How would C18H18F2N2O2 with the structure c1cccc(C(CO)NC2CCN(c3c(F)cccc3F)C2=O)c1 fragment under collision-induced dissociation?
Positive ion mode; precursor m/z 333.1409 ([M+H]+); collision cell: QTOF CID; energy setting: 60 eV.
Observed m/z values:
strong (>30%): 142.0471 103.0550
medium (5-30%): 77.0389 95.0297 140.0316 102.0346
weak (<5%): 91.0548 75.0229 122.0406 79.0544
